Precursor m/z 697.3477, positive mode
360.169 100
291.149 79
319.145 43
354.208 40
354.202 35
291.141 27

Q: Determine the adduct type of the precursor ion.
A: [2M+Na]+
Q: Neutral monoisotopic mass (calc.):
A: 337.1790
Q: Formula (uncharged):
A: C20H23N3O2
Q: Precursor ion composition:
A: C40H46N6NaO4+
Q: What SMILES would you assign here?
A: CCc1onc(C)c1NC(=O)N1C2C=C(c3ccccc3)CC1CC2
Q: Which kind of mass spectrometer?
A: Bruker timsTOF Pro 2
Q: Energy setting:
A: 40 eV
Q: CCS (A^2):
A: 266.1
